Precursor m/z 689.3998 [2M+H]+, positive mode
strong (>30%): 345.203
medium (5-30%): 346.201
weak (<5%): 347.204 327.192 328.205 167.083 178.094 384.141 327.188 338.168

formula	C17H24N6O2
groups	amide, alcohol, pyridine
smiles	CN(C)c1ccnc(C(=O)NCC2CC(c3nncn3C)CC2O)c1
instrument	Bruker timsTOF Pro 2
collision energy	40 eV
ccs	251.6
